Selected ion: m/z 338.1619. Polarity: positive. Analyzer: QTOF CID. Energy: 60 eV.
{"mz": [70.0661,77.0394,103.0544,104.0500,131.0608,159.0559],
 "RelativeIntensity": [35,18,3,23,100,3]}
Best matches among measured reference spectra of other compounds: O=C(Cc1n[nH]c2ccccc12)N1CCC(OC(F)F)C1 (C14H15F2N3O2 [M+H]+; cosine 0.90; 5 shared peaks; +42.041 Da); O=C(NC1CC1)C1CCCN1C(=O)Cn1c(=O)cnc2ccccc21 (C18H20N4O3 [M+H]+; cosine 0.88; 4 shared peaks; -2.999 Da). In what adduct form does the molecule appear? [M+H]+. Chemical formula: C18H19N5O2. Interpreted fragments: 131.0608 C8H7N2+; 77.0394 C6H5+; 70.0661 C4H8N+. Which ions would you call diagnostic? 77.0394 = phenyl; 70.0661 = pyrrolinium (proline/pyrrolidine immonium). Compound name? 1-[2-(5-cyclopropyl-1,2,4-oxadiazol-3-yl)pyrrolidin-1-yl]-2-(1H-indazol-3-yl)ethan-1-one. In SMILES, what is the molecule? O=C(Cc1n[nH]c2ccccc12)N1CCCC1c1noc(C2CC2)n1.
